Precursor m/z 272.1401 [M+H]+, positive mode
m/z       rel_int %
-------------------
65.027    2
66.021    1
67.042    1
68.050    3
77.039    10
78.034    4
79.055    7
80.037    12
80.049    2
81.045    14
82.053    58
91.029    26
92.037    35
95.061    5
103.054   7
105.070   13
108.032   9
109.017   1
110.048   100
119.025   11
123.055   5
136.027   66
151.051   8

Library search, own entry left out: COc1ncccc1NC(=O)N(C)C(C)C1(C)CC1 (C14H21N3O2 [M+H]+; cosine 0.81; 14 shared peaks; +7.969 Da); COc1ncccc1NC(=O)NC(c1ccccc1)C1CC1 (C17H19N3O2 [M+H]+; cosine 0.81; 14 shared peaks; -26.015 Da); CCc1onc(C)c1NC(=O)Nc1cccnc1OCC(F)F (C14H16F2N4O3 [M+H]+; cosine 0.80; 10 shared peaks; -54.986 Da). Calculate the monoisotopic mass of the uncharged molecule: 271.1321. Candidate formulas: C15H17N3O2 (+2.8 ppm), C12H21ClF3N (+5.0 ppm), C9H19F2N3O4 (-5.7 ppm); 18 CHNOPSFCl formulas within 10 ppm. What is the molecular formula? C15H17N3O2. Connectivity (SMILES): COc1ncccc1NC(=O)NC(C)c1ccccc1. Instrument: Bruker timsTOF Pro 2. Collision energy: 60 eV. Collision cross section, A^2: 162.5.
